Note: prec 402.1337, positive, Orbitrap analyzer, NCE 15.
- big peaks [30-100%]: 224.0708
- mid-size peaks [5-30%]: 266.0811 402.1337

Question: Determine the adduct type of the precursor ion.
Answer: [M+H]+
Question: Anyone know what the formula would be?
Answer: C24H19NO5
Question: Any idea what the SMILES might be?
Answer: CC(=O)Oc1ccc(C2(c3ccc(OC(C)=O)cc3)C(=O)Nc3ccccc32)cc1
Question: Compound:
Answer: Oxyphenisatin acetate
